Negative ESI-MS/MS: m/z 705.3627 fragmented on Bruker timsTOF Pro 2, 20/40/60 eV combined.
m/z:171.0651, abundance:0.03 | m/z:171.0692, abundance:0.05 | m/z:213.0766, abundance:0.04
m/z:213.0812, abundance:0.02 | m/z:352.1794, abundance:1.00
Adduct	[2M-H]-
Neutral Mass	353.1852
Formula	C19H23N5O2
Smiles	O=C(Nc1cc(-c2ccncc2)n[nH]1)C1CN(C(=O)C2CCCCC2)C1
